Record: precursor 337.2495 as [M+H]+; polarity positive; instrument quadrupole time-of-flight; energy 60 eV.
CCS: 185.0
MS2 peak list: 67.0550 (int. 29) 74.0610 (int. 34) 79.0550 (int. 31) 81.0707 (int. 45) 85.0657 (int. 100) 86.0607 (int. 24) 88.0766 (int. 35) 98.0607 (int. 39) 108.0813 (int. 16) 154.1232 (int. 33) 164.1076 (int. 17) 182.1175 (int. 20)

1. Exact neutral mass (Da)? 336.2413
2. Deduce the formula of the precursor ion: C19H33N2O3+
3. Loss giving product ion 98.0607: C14H25NO2
4. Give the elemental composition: C19H32N2O3
5. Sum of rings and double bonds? 5
6. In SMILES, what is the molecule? O=C(C1CC12CCN(CCOC1CCCCO1)CC2)N1CCCC1
7. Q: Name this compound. 6-[2-(oxan-2-yloxy)ethyl]-1-(pyrrolidine-1-carbonyl)-6-azaspiro[2.5]octane
